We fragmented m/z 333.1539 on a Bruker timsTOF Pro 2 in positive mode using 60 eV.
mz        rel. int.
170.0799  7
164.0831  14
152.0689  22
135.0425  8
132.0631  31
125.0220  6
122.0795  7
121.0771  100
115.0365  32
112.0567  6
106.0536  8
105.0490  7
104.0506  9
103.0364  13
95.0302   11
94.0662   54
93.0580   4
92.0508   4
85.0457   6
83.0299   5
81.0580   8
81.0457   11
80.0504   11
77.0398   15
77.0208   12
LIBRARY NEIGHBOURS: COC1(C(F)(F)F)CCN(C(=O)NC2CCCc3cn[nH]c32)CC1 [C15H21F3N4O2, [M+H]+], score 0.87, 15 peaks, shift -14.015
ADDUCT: [M+H]+
FORMULA: C14H19F3N4O2
SMILES: O=C(NC1CCc2[nH]ncc2C1)N1CCC(O)(C(F)(F)F)CC1
